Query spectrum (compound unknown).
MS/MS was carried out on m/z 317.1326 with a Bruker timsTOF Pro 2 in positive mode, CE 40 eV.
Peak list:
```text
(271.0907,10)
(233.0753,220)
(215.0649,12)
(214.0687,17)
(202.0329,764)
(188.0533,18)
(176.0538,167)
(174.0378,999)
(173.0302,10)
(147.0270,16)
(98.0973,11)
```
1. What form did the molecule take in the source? [M+H]+
2. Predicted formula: C17H20N2O2S
3. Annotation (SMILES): c1(-c2cccc(C(=O)N(C)CC3(CO)CC3)c2)nc(C)cs1
4. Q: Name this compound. N-{[1-(hydroxymethyl)cyclopropyl]methyl}-N-methyl-3-(4-methyl-1,3-thiazol-2-yl)benzamide
